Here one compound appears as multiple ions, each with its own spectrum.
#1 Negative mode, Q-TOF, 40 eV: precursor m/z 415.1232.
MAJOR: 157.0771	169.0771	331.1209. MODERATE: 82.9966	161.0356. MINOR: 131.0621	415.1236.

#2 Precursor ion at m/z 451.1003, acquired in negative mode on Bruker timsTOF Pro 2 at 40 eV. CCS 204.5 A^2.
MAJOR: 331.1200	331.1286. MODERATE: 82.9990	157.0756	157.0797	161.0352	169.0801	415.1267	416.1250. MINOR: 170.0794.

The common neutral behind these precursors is 416.1305 from 415.1232 as [M-H]-, 416.1309 from 451.1003 as [M+Cl]-.
FORMULA	C23H20N4O2S
FRAGMENTS	from the [M+Cl]- precursor, 415.1267 C23H19N4O2S-; 331.1200 C19H15N4O2-; 161.0352 C8H5N2O2-
NAME	N-{3-[2-(1H-1,3-benzodiazol-2-yl)pyrrolidine-1-carbonyl]phenyl}thiophene-2-carboxamide
SMILES	C1(c2nc3ccccc3[nH]2)CCCN1C(=O)c1cccc(NC(=O)c2cccs2)c1
